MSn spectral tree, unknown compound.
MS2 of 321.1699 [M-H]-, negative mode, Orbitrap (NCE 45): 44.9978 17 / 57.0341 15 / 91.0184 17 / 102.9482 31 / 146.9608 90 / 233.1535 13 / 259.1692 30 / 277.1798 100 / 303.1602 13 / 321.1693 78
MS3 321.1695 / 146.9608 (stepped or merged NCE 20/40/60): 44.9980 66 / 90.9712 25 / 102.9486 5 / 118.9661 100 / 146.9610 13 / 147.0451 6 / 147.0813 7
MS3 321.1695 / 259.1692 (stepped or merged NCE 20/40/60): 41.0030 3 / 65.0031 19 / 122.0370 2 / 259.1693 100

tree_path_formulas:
C18H25O5-, minus CH2O3 gives C17H23O2-
Molecular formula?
C18H26O5
Can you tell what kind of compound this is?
Phenylpropanoids and polyketides > Macrolides and analogues
Resolved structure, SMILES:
CC1CCCC(O)CCCCCc2cc(O)cc(O)c2C(=O)O1
Name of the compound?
Zeranol
